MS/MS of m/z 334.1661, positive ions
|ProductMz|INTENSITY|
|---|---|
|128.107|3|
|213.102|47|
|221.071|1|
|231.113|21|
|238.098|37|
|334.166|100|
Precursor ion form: [M+H]+
Formulas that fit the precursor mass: C15H24FNO6 (+0.2 ppm), C19H19N5O (-0.4 ppm), C9H25FN5O5P (+3.3 ppm), C14H19F4N5 (+3.5 ppm); 18 CHNOPSFCl formulas within 5 ppm
Molecular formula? C19H19N5O
Main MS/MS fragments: 238.098 C14H12N3O+; 213.102 C13H13N2O+
Detected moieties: amide; benzene ring; pyridine; pyrazole
What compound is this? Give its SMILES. Cc1cc(C)n(Cc2cccc(C(=O)NN=Cc3cccnc3)c2)n1
MS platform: Orbitrap ID-X
CE: NCE 20
